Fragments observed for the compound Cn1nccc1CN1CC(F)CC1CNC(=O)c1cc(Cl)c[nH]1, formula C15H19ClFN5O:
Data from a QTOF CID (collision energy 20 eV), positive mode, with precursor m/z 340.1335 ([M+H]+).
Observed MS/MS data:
abundant | 95.0606 [C5H7N2+] / 340.1342 [C15H20ClFN5O+] / 196.0642
less abundant | 145.0773 [C6H10FN2O+] / 119.0980 [C5H12FN2+] / 304.1567 [C15H19FN5O+] / 102.0717 [C5H9FN+] / 222.0425 [C10H9ClN3O+]
low abundance | 258.0814 [C11H14ClFN3O+] / 213.1517 [C10H18FN4+]
CCS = 178.2
